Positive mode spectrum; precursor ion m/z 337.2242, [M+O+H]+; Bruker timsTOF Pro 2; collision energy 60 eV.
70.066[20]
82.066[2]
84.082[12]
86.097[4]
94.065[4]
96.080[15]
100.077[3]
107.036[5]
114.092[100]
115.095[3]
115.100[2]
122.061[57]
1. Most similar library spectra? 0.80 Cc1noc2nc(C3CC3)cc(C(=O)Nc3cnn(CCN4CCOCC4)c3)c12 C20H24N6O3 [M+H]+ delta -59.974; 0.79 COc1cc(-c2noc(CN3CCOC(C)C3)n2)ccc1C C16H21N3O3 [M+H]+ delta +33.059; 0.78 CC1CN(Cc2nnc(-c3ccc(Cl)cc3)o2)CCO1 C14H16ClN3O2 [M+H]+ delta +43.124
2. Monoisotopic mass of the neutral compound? 320.2212
3. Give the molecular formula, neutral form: C17H28N4O2
4. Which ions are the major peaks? 122.061 C7H8NO+, 114.092 C6H12NO+, 70.066 C4H8N+
5. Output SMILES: CCc1[nH]ccc1C(=O)NC1CCN(CCN2CCOCC2)C1
6. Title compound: 2-ethyl-N-{1-[2-(morpholin-4-yl)ethyl]pyrrolidin-3-yl}-1H-pyrrole-3-carboxamide
